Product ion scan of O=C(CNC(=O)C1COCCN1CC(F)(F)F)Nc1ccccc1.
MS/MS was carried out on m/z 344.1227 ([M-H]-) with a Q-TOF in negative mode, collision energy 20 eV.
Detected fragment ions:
112.0400:70[C5H6NO2-] 165.0669:117[C8H9N2O2-] 185.0734:170[C8H10FN2O2-] 210.1037:75 240.0788:25 240.1153:80 254.0942:321 284.1043:999[C15H14N3O3-] 304.1112:46[C15H15FN3O3-] 324.1175:53[C15H16F2N3O3-] 344.1239:164[C15H17F3N3O3-]
Collision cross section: 176.1
